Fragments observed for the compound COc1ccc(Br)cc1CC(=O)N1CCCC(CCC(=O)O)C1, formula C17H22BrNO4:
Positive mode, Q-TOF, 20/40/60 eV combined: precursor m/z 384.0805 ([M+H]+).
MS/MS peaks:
+ (<5%): 170.9812; 89.0398; 92.0635; 91.0555
++ (5-30%): 158.1182; 90.0475
+++ (>30%): 384.0809; 140.1079; 198.9761; 168.9655; 96.0819
